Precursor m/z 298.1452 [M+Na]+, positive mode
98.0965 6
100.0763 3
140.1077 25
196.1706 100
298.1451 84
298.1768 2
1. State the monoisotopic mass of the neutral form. 275.1555
2. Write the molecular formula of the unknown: C13H25NO3S
3. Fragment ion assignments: 196.1706 C12H22NO+, 140.1077 C8H14NO+, 100.0763 C5H10NO+, 98.0965 C6H12N+
4. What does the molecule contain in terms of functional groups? amide, sulfone
5. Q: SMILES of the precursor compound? CC(CS(C)(=O)=O)N(C(=O)CC(C)(C)C)C1CC1
6. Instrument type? Bruker timsTOF Pro 2
7. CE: stepped 20/40/60 eV
8. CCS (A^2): 237.3
